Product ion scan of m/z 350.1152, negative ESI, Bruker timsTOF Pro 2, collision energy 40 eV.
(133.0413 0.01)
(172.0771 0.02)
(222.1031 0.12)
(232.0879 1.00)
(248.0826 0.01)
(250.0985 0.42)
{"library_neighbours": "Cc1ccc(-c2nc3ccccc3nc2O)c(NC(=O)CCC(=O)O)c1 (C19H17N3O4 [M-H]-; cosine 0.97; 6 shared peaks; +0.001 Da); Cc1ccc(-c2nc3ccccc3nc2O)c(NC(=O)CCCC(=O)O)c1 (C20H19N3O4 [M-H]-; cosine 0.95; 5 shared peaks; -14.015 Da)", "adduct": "[M-H]-", "formula": "C19H17N3O4", "rdbe": "13", "groups": "carboxylic acid; amide; benzene ring", "smiles": "Cc1cccc(-c2nc3ccccc3nc2O)c1NC(=O)CCC(=O)O"}
